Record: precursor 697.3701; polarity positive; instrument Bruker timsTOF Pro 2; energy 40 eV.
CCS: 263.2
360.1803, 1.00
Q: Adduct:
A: [2M+Na]+
Q: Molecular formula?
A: C19H23N5O
Q: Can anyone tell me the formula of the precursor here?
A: C38H46N10NaO2+
Q: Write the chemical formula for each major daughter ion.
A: 360.1803 C19H23N5NaO+
